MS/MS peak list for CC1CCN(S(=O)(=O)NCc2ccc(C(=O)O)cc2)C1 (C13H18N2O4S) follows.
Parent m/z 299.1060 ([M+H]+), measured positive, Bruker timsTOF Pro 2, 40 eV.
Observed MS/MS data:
77.039 7
79.055 3
84.081 3
107.050 96
134.061 2
135.045 100
